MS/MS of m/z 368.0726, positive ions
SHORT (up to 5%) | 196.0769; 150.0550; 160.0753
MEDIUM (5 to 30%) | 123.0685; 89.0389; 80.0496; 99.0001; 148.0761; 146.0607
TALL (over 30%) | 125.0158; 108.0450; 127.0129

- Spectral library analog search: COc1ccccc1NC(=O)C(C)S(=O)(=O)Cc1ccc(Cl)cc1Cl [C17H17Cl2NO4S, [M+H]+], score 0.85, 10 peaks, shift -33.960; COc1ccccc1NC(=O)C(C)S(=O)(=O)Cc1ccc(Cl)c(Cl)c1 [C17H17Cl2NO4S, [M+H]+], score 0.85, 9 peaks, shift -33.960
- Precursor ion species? [M+H]+
- Which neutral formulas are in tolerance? C17H18ClNO4S (+2.2 ppm), C10H17F3NO8P (+2.5 ppm), C14H15FN5O2PS (-4.1 ppm), C18H16F3NS2 (-6.3 ppm); 135 CHNOPSFCl formulas within 10 ppm
- Elemental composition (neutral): C17H18ClNO4S
- Major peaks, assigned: 150.0550 C8H8NO2+; 148.0761 C9H10NO+; 146.0607 C9H8NO+; 125.0158 C7H6Cl+; 123.0685 C7H9NO+; 108.0450 C6H6NO+; 89.0389 C7H5+; 80.0496 C5H6N+
- Proposed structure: COc1ccccc1NC(=O)C(C)S(=O)(=O)Cc1cccc(Cl)c1
- Instrument: Bruker timsTOF Pro 2
- Collision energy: 60 eV
- Collision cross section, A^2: 172.1
